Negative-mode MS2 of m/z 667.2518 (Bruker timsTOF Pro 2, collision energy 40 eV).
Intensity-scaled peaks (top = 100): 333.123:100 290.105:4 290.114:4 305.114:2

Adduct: [2M-H]-
Formula: C16H14N8O
Fragments: 333.123 C16H13N8O-
Groups: amide; benzene ring
Smiles: Cn1nnc2cc(C(=O)Nc3ccc(Cc4nnn[nH]4)cc3)ccc21
